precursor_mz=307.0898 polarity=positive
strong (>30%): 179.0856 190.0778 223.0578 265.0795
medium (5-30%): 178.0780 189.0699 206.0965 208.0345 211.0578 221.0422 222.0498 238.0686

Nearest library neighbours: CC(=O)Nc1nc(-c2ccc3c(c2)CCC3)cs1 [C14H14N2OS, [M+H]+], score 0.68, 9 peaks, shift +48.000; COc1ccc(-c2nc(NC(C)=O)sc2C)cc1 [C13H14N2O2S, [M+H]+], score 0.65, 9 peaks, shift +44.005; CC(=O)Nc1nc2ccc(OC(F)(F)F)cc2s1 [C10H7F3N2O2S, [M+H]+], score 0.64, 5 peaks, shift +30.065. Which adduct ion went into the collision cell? [M+H]+. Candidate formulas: C18H14N2OS (-0.5 ppm), C12H13F3N2O4 (-0.7 ppm), C8H19ClN2O8 (-1.5 ppm), C7H19FN4O4S2 (-2.1 ppm), C13H17F2O4P (-2.4 ppm); 27 CHNOPSFCl formulas within 5 ppm. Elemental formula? C18H14N2OS. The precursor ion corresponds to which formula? C18H15N2OS+. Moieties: amide, benzene ring, thiazole. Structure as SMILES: CC(=O)Nc1nc(-c2ccc3c(c2)Cc2ccccc2-3)cs1. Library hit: N-[4-(9H-fluoren-2-yl)-1,3-thiazol-2-yl]acetamide. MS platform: Orbitrap ID-X. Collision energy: NCE 60%.
